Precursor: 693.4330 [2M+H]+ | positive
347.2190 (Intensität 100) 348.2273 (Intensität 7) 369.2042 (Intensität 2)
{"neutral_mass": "346.2117", "formula": "C17H26N6O2", "fragments": "347.2190 C17H27N6O2+", "instrument": "Bruker timsTOF Pro 2", "collision_energy": "20 eV", "ccs": "268.7"}
